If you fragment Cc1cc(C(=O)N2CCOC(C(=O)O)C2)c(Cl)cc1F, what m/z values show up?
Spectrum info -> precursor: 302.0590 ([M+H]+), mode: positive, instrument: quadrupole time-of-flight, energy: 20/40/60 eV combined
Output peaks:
107.0295 [12]
108.0369 [7]
116.9904 [3]
143.0064 [31]
171.0013 [100]
256.0539 [3]
302.0586 [5]
CCS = 159.6
